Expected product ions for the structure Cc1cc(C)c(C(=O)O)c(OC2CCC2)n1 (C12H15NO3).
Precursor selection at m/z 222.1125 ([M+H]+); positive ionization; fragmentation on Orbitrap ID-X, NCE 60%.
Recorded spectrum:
42.034 (17), 53.039 (22), 55.054 (24), 67.054 (9), 79.054 (2), 93.057 (9), 94.065 (100), 95.049 (6), 96.044 (5), 150.055 (30), 168.066 (25)
